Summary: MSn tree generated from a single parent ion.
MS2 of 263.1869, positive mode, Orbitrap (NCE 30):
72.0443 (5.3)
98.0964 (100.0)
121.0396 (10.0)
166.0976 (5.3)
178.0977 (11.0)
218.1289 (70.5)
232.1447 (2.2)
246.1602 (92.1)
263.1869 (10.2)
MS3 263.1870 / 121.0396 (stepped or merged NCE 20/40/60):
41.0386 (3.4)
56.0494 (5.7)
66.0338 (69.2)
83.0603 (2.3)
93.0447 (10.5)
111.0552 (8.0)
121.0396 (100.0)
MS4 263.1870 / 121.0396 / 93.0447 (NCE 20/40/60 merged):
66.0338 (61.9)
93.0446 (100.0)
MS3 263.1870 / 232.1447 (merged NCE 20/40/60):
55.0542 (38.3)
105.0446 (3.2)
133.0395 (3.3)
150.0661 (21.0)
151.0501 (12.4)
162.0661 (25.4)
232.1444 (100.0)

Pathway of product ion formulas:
C14H23N4O+, minus C8H18N2 gives C6H5N2O+, minus CO gives C5H5N2+
C14H23N4O+, minus CH5N gives C13H18N3O+
What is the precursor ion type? [M+H]+
Molecular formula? C14H22N4O
SMILES: CN(C)C(=O)c1ccc(N2CCC(CCN)C2)nc1
